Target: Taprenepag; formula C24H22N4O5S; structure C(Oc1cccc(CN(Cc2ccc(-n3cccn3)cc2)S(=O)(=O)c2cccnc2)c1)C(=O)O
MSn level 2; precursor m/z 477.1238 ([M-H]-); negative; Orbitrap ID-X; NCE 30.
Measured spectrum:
(107.050, 3)[C7H7O-]  (141.997, 49)[C5H4NO2S-]  (313.075, 50)[C15H13N4O2S-]  (419.117, 100)[C22H19N4O3S-]  (477.122, 6)[C24H21N4O5S-]
